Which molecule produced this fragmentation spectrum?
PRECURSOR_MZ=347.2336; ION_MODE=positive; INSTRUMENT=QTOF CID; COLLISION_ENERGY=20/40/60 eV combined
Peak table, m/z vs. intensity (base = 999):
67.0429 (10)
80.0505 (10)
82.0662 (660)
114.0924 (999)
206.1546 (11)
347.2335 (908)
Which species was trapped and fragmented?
[M+H]+
Best-fit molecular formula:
C20H30N2O3
SMILES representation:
COC1CC(C(=O)N2CCC(CO)(Cc3ccccc3)CC2)N(C)C1
